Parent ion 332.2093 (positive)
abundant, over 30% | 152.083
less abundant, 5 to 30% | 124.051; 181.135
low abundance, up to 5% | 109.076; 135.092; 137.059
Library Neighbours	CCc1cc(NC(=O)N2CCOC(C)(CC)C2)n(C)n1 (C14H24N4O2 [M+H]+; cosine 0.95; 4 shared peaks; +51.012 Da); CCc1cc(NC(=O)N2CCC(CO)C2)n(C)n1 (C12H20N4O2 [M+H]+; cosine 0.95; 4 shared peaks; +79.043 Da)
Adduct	[M+H]+
Formula	C17H25N5O2
Fragments	181.135 C10H17N2O+, 152.083 C7H10N3O+, 124.051 C5H6N3O+
Groups	amide, pyrazole
Name	rac-(2R,3R)-N-(3-ethyl-1-methyl-1H-pyrazol-5-yl)-2-(1-ethyl-1H-pyrazol-4-yl)oxane-3-carboxamide
Smiles	CCc1cc(NC(=O)C2CCCOC2c2cnn(CC)c2)n(C)n1
Instrument	Bruker timsTOF Pro 2
Collision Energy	40 eV
